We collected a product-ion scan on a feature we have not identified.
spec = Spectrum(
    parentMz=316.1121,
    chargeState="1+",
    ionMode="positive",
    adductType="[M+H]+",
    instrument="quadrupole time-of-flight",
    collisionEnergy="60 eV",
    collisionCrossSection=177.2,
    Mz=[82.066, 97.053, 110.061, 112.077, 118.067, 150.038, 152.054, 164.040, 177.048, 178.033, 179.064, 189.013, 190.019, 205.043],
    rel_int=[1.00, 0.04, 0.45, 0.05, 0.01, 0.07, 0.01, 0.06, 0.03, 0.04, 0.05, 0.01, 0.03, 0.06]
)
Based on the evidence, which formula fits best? C16H17N3O2S. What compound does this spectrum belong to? N-(4,6-dimethyl-1,3-benzothiazol-2-yl)-2-ethyl-4-methyl-1,3-oxazole-5-carboxamide. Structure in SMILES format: CCc1nc(C)c(C(=O)Nc2nc3c(C)cc(C)cc3s2)o1.
